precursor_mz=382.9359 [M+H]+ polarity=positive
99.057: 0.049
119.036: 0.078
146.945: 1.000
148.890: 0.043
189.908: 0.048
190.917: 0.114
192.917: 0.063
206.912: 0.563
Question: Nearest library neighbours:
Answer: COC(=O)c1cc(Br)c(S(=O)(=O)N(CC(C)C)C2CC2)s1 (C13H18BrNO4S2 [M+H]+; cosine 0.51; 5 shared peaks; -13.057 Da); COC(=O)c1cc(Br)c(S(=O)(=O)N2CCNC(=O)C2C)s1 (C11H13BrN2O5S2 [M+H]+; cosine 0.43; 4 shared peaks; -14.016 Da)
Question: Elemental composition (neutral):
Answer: C10H11BrN2O5S2
Question: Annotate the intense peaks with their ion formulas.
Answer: 206.912 C5H4BrO2S+, 190.917 C5H4BrOS+, 189.908 C5H3BrOS+
Question: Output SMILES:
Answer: COC(=O)c1cc(Br)c(S(=O)(=O)N2CCNC(=O)C2)s1
Question: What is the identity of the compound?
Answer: methyl 4-bromo-5-[(3-oxopiperazin-1-yl)sulfonyl]thiophene-2-carboxylate
Question: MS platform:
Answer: Bruker timsTOF Pro 2
Question: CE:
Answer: 60 eV
Question: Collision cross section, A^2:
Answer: 176.4
